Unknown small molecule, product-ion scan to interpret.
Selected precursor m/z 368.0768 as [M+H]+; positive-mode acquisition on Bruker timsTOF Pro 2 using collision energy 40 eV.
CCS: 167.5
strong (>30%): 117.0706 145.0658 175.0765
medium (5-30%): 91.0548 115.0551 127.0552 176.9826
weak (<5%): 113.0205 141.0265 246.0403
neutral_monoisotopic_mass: 367.0690
Annotate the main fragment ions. 176.9826 C6H3F2O2S+; 113.0205 C6H3F2+
What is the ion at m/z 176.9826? C6H3F2O2S+
Seeing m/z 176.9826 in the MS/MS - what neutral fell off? C11H13NO2
Top-ranked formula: C17H15F2NO4S
Equivalents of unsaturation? 10
Present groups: sulfonamide; benzene ring; pyrrolidine; aryl fluoride
Please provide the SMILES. c1(F)c(F)cccc1S(=O)(=O)N1CCCC1c1ccc2c(c1)OCO2
